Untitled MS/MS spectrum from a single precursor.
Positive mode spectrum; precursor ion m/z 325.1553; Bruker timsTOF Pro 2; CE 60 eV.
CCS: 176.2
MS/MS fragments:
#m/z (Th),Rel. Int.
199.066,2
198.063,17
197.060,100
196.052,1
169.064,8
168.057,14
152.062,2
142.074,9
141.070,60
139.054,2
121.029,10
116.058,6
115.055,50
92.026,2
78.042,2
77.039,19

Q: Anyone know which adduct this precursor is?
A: [M+H]+
Q: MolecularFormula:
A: C19H20N2O3
Q: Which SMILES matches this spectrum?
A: c1(C(=O)N2CCC(CC(N)=O)C2)ccccc1Oc1ccccc1
